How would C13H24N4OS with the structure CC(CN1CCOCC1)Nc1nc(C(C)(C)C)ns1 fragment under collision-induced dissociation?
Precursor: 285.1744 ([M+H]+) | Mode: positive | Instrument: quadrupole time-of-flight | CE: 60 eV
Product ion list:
weak (≤ 5 %): m/z 83.074 [C5H9N+]; 86.007; 87.002 [C2H3N2S+]; 112.076 [C6H10NO+]; 126.093 [C7H12NO+]; 168.060 [C7H10N3S+]
medium (5–30 %): m/z 68.051 [C4H6N+]; 71.991; 82.066 [C5H8N+]; 83.062 [C4H7N2+]; 84.082 [C5H10N+]; 86.061 [C4H8NO+]; 88.023; 98.061 [C5H8NO+]; 98.097 [C6H12N+]; 100.078 [C5H10NO+]; 113.085; 115.033; 183.082
strong (> 30 %): m/z 128.108 [C7H14NO+]
